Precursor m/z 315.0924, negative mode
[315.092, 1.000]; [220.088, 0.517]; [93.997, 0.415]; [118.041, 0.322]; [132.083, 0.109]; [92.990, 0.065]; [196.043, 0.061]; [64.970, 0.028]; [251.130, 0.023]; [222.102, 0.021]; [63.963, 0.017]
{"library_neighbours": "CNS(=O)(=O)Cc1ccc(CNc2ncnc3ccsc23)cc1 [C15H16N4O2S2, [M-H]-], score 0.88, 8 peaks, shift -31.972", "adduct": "[M-H]-", "neutral_mass": "316.0994", "formula": "C15H16N4O2S", "precursor_ion": "C15H15N4O2S-", "smiles": "CNS(=O)(=O)Cc1ccc(CNc2ccc(C#N)cn2)cc1", "name": "1-(4-{[(5-cyanopyridin-2-yl)amino]methyl}phenyl)-N-methylmethanesulfonamide", "instrument": "Bruker timsTOF Pro 2", "collision_energy": "20 eV", "ccs": "177.9"}
